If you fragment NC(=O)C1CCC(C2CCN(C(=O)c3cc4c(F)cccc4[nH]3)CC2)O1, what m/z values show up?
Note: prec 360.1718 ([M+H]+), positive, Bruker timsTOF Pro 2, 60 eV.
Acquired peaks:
mz  rel_int  label
91.055  20  C7H7+
107.030  88
109.102  25  C8H13+
110.097  31  C7H12N+
134.040  82  C8H5FN+
154.123  92  C9H16NO+
162.035  100  C9H5FNO+
199.145  19  C10H19N2O2+
CCS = 182.8
